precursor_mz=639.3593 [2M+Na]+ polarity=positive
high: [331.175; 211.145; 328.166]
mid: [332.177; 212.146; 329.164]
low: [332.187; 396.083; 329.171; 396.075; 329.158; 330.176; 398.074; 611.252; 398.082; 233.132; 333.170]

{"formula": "C15H24N4O3", "precursor_ion": "C30H48N8NaO6+", "fragments": "331.175 C15H24N4NaO3+", "smiles": "CCc1nc(C2CCCN2CC(=O)NCC2CCOC2)no1", "instrument": "Bruker timsTOF Pro 2", "collision_energy": "40 eV", "ccs": "252.7"}
